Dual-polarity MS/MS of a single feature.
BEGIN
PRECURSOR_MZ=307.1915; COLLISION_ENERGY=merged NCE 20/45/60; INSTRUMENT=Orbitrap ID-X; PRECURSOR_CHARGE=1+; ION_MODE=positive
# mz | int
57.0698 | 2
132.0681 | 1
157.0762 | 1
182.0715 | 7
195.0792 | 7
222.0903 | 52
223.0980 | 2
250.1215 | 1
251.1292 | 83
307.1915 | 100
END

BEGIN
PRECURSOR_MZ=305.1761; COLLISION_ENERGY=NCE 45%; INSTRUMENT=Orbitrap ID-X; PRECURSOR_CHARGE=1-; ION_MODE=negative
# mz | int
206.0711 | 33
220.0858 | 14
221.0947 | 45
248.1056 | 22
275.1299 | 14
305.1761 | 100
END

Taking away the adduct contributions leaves 306.1842 from 307.1915 as [M+H]+; 306.1834 from 305.1761 as [M-H]-.
What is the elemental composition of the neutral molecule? C19H22N4
What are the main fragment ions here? from the [M-H]- precursor, 275.1299 C17H15N4-; 248.1056 C15H12N4-; 221.0947 C14H11N3-; 206.0711 C13H8N3-
Any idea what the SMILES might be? C(C)C(C)Nc1cc(CCC)c(C#N)c2nc3ccccc3n12
